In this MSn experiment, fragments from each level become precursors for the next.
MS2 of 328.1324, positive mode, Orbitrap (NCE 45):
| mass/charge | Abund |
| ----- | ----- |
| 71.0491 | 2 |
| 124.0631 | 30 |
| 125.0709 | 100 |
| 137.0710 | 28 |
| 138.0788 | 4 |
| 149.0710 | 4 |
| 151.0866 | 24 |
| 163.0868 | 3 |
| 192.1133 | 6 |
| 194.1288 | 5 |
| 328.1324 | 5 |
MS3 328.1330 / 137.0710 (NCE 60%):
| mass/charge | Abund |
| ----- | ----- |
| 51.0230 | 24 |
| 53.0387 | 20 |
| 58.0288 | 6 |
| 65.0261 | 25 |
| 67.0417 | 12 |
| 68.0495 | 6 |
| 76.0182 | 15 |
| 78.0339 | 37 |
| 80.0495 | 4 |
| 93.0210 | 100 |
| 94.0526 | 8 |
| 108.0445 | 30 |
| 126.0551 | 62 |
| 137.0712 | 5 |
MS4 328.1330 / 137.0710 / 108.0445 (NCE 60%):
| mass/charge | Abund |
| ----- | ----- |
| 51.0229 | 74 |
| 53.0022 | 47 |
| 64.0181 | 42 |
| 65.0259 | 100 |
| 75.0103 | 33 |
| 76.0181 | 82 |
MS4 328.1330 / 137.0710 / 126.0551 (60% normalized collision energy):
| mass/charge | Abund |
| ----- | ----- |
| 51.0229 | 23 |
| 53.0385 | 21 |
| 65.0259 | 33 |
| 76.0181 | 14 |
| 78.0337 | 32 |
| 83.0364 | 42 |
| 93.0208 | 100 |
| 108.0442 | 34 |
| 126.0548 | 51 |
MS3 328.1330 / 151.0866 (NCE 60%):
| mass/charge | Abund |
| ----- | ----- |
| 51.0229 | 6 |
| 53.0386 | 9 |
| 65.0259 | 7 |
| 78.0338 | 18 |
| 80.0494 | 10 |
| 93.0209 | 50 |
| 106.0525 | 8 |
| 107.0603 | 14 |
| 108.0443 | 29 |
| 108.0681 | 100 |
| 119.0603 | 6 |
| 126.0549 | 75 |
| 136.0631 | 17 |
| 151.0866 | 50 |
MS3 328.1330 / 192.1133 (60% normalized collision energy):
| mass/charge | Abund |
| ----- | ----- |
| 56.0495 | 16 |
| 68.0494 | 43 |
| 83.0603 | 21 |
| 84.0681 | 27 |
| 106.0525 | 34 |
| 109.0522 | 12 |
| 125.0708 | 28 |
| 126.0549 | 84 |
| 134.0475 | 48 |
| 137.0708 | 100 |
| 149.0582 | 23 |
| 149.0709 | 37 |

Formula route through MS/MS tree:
C14H22N3O4S+, minus C7H13NO3S gives C7H9N2O+, minus CH3N gives C6H6NO+
C14H22N3O4S+, minus C6H11NO3S gives C8H11N2O+
C14H22N3O4S+, minus C4H8O3S gives C10H14N3O+
- Precursor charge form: [M+H]+
- Formula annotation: C14H21N3O4S
- Structure, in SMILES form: O(C)c1ccnc(N2CCN(S(=O)(=O)C3CCOC3)CC2)c1
